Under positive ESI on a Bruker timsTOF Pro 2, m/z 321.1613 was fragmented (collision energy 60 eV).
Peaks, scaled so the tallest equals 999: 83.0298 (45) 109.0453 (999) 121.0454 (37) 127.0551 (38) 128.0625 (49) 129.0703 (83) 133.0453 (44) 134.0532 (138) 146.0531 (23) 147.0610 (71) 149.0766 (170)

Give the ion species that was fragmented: [M+H]+
From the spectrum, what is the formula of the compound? C17H21FN2O3
Propose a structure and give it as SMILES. C(=O)(O)C1CCC(NC(=O)N2CCC(c3ccccc3F)C2)C1
